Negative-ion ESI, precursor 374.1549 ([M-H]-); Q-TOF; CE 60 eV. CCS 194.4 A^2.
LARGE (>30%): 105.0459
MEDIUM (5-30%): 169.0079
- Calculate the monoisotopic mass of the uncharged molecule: 375.1617
- Which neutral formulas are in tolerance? C11H27ClFN7O2S (+0.6 ppm), C19H25N3O3S (+1.4 ppm), C16H23F2N3O5 (+4.3 ppm), C10H30N7O2PS2 (-4.9 ppm); 81 CHNOPSFCl formulas within 10 ppm
- Elemental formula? C19H25N3O3S
- Precursor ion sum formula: C19H24N3O3S-
- Top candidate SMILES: CN(C)S(=O)(=O)c1ccc(NCC2(c3ccccc3)CCOCC2)nc1
